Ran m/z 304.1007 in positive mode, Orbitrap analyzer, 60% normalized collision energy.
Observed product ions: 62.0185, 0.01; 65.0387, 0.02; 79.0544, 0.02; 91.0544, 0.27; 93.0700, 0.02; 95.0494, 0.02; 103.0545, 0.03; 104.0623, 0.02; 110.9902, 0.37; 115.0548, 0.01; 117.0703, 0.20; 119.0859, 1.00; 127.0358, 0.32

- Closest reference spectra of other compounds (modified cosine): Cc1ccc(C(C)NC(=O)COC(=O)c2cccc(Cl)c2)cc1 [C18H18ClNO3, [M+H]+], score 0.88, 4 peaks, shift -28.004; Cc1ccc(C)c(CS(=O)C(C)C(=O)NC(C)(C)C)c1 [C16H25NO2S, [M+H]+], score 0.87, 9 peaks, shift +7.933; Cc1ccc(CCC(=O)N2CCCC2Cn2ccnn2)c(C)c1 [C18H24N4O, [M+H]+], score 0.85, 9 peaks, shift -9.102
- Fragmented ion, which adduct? [M+H]+
- What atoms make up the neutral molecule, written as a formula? C16H17NO3S
- Assign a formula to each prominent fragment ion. 119.0859 C9H11+; 110.9902 C5H3OS+; 91.0544 C7H7+
- 2D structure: Cc1ccc(C(C)NC(=O)COC(=O)c2cccs2)cc1
